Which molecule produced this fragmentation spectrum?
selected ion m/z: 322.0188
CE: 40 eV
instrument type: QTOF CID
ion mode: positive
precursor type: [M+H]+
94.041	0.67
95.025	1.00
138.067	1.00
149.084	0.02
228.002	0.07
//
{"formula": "C13H12BrN3O2", "smiles": "O=C(c1cnc[nH]1)N1CCOc2ccc(Br)cc2C1"}
